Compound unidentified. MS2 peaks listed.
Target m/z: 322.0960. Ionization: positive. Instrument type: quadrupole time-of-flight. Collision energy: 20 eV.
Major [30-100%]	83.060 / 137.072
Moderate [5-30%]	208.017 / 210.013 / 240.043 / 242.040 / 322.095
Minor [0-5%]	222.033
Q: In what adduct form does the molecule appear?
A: [M+H]+
Q: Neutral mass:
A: 321.0880
Q: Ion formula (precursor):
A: C15H17ClN3O3+
Q: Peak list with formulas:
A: 240.043 C11H11ClNO3+, 208.017 C10H7ClNO2+, 137.072 C7H9N2O+, 83.060 C4H7N2+
Q: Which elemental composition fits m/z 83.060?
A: C4H7N2+
Q: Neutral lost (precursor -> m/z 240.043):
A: C4H6N2
Q: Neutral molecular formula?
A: C15H16ClN3O3
Q: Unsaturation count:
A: 9
Q: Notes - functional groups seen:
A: ester, amide, methoxy, benzene ring, pyrazole, aryl chloride
Q: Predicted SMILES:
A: COC(=O)c1cc(Cl)cc(NC(=O)CCn2cc(C)cn2)c1
